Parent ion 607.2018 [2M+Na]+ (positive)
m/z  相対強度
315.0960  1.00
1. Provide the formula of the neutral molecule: C14H16N2O5
2. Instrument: Bruker timsTOF Pro 2
3. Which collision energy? 20 eV
4. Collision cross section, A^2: 234.8
